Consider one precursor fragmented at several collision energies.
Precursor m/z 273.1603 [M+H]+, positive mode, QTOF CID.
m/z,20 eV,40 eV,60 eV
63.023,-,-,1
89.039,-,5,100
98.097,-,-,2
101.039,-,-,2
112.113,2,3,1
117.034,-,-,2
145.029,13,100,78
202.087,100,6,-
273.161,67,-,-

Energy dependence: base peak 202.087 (C12H12NO2+) at low CE -> 89.039 (C7H5+) at high CE.
Fragment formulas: 202.087 C12H12NO2+; 145.029 C9H5O2+; 89.039 C7H5+
Deduce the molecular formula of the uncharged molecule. C16H20N2O2
Structure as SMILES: C1CCN(C(C)CNC(=O)c2cc3ccccc3o2)C1
